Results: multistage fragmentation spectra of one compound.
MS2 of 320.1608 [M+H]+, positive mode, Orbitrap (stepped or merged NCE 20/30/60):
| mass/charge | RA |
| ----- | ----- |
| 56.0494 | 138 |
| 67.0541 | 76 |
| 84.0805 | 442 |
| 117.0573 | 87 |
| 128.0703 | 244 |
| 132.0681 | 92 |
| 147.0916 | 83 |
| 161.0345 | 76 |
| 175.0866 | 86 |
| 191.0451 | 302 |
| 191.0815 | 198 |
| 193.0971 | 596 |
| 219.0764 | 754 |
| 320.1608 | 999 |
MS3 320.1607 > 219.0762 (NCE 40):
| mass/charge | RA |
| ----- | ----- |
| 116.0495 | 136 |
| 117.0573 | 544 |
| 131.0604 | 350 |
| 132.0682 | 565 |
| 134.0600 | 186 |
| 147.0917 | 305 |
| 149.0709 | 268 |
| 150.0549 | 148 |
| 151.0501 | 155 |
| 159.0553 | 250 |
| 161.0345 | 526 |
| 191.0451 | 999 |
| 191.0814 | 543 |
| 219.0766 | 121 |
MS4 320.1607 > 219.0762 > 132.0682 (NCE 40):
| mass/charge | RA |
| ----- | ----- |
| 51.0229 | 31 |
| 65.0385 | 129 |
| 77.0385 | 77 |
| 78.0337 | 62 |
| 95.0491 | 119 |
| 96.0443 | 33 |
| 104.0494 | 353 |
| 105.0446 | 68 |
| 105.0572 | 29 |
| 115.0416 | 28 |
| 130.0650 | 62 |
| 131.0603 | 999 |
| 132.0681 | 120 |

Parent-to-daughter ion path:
C16H22N3O4+ -(C5H11NO)-> C11H11N2O3+ -(C3H3O3)-> C8H8N2+
Q: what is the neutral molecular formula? C16H21N3O4
SMILES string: COC(=O)c1cnc2c(c1)CCCN2C(=O)N1CCCC(O)C1
